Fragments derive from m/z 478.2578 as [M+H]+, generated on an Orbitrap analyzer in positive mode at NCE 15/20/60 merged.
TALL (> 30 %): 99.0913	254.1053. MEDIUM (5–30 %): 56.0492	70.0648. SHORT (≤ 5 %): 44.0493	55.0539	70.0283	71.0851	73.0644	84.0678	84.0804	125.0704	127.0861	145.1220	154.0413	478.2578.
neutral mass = 477.2507
formula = C24H36ClN5O3
groups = amide, tertiary amine, urea, benzene ring, piperidine, piperazine, aryl chloride
smiles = CCC(CC)C(=O)N1CCC(NC(=O)N2CCN(CC(=O)Nc3ccccc3Cl)CC2)CC1
